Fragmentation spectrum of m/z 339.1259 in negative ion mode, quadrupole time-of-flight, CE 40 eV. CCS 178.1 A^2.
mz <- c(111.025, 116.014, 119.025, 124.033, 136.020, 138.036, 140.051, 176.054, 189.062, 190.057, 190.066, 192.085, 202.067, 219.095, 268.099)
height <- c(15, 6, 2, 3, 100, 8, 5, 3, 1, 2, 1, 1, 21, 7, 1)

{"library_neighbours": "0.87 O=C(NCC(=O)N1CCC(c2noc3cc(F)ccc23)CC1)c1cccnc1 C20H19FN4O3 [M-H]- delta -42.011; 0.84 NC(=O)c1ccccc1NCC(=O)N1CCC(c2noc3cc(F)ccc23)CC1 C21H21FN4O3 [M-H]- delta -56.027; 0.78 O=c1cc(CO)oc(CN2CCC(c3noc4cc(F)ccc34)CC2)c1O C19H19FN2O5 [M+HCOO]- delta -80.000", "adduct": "[M-H]-", "neutral_mass": "340.1336", "candidate_formulas": "C18H17FN4O2 (-1.1 ppm), C16H22FN2O3P (-6.0 ppm), C10H18F2N6O5 (+7.4 ppm); 58 CHNOPSFCl formulas within 10 ppm", "formula": "C18H17FN4O2", "precursor_ion": "C18H16FN4O2-", "fragments": "219.095 C12H12FN2O-, 138.036 C7H5FNO-, 136.020 C7H3FNO-, 116.014 C7H2NO-", "smiles": "O=C(Cc1cncnc1)N1CCC(c2noc3cc(F)ccc23)CC1"}
